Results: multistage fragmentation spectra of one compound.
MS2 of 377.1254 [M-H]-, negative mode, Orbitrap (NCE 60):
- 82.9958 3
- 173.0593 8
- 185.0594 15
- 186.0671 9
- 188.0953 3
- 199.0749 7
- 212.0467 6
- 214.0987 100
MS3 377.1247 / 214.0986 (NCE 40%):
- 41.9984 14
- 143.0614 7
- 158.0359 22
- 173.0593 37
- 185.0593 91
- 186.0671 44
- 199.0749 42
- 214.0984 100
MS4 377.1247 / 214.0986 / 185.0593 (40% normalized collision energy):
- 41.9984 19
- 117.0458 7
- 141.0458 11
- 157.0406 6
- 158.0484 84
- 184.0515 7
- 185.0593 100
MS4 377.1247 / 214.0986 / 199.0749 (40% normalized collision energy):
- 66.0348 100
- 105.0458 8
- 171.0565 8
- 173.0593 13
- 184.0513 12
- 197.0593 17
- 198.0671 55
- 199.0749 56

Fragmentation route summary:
C20H17N4O4-, minus C8H5NO3 gives C12H12N3O-, minus C2H5 gives C10H7N3O-
C20H17N4O4-, minus C8H5NO3 gives C12H12N3O-, minus CH3 gives C11H9N3O-
formula	C20H18N4O4
smiles	O=C(Nc1ccc2c(c1)OCO2)Nc1ccc2nc3n(c(=O)c2c1)CCCC3
name	3-(2H-1,3-BENZODIOXOL-5-YL)-1-{11-OXO-6H,7H,8H,9H,11H-PYRIDO[2,1-B]QUINAZOLIN-2-YL}UREA
